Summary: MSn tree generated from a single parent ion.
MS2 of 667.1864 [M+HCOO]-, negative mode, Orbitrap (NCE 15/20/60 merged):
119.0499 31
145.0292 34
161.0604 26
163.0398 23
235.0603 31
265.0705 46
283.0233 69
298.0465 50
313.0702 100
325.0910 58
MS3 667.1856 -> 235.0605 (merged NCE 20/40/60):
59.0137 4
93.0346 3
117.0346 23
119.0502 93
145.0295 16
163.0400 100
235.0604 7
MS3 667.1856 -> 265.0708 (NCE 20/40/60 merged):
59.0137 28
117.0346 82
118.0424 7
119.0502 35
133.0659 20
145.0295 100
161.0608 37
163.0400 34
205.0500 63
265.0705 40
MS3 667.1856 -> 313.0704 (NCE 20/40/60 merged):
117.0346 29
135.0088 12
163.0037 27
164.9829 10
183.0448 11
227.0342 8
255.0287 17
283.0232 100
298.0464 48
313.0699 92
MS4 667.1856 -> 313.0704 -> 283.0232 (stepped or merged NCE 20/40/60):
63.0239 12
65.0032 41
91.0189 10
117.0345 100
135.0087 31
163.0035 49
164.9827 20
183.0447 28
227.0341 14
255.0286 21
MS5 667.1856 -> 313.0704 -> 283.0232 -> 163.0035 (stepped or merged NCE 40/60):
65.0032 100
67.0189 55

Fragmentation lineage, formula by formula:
C30H35O17- -(C18H24O12)-> C12H11O5-
C30H35O17- -(C17H22O11)-> C13H13O6-
C30H35O17- -(C13H22O11)-> C17H13O6- -(C2H6)-> C15H7O6-
Formula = C29H34O15
Smiles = COc1ccc(-c2cc(=O)c3c(O)c(OC)c(OC4OC(CO)C(O)C(O)C4OC4OC(C)C(O)C(O)C4O)cc3o2)cc1
